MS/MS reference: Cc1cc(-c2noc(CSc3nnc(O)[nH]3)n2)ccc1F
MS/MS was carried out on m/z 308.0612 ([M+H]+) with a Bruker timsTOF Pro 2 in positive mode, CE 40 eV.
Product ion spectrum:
peak 130.0077 100
peak 111.9971 35
peak 112.0222 31
peak 151.0675 25
peak 109.0459 23
peak 158.0025 15
peak 100.9812 14
peak 71.0250 11
peak 84.9864 10
peak 86.0357 5
peak 150.0601 3
peak 136.0579 2
peak 155.0278 2
peak 124.0583 2
